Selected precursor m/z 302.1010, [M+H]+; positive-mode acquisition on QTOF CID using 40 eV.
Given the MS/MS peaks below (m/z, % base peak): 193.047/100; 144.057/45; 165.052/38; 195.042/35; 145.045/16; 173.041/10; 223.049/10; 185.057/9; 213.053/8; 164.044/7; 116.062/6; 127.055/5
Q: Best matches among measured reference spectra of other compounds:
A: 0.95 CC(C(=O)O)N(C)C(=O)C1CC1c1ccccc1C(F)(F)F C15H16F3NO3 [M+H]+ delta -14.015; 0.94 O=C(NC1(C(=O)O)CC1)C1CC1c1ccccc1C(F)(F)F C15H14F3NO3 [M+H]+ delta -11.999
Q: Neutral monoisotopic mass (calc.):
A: 301.0926
Q: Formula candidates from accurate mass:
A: C11H16ClN5O3 (-1.5 ppm), C14H14F3NO3 (+3.8 ppm), C16H15NO5 (-4.3 ppm), C11H19Cl2F2N3 (+4.4 ppm), C11H21ClFNO3S (+7.5 ppm); 44 CHNOPSFCl formulas within 10 ppm
Q: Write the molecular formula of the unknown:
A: C14H14F3NO3
Q: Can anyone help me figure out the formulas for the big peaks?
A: 213.053 C11H8F3O+; 195.042 C11H6F3+; 185.057 C10H8F3+; 144.057 C10H8O+; 116.062 C9H8+
Q: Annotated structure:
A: C(F)(F)(F)c1ccccc1C1CC1C(=O)N(C)CC(=O)O
